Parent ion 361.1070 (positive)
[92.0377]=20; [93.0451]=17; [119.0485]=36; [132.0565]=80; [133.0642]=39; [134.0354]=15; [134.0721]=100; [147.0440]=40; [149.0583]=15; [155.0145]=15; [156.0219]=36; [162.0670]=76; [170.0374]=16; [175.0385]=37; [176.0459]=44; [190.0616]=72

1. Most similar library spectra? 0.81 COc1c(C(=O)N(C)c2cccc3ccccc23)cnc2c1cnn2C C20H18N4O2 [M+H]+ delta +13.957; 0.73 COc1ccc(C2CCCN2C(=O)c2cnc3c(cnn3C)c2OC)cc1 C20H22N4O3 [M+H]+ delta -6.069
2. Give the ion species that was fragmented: [M+H]+
3. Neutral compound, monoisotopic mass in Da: 360.0989
4. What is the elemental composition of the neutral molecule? C17H17ClN4O3
5. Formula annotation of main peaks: 162.0670 C8H8N3O+, 134.0721 C7H8N3+, 132.0565 C7H6N3+
6. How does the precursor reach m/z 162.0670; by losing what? C9H10ClNO2
7. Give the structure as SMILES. COc1ccc(N(C)C(=O)c2cnc3c(cnn3C)c2OC)cc1Cl
8. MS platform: Bruker timsTOF Pro 2
9. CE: 60 eV
10. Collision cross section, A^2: 180.7
